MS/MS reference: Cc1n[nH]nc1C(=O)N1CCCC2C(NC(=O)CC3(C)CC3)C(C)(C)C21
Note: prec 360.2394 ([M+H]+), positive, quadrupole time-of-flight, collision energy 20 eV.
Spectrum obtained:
84.0443[27%], 121.1017[6%], 136.1125[15%], 138.1281[4%], 179.1185[30%], 191.1549[17%], 219.1495[19%], 247.1557[64%], 249.1968[84%], 264.1822[8%], 290.1611[33%], 360.2397[100%]
CCS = 187.4
